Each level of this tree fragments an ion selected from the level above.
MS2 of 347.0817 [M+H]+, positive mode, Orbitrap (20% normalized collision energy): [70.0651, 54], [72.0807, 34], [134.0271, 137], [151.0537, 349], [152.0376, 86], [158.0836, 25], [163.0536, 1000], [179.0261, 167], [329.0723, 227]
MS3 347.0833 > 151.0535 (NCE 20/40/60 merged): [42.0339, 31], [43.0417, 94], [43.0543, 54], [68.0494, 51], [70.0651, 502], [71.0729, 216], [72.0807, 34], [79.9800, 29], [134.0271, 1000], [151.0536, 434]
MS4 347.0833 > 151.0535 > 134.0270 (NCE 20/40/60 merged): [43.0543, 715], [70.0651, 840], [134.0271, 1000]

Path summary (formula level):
C14H20ClN2O4S+ -(C10H9ClO2)-> C4H11N2O2S+ -(H3N)-> C4H8NO2S+
- What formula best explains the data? C14H19ClN2O4S
- Proposed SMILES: O=C(O)C(CNS(=O)(=O)N1CCCC1)Cc1ccc(Cl)cc1
